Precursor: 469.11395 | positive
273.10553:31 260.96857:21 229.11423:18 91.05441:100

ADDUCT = [M+H]+
FORMULA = C21H26BrFN2O4
PRECURSOR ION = C21H27BrFN2O4+
FRAGMENTS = 91.05441 C7H7+
SMILES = CC(C)(C)OC(=O)Nc1cc(Br)c(NCC(O)COCc2ccccc2)cc1F
INSTRUMENT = Orbitrap ID-X
COLLISION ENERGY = NCE 60
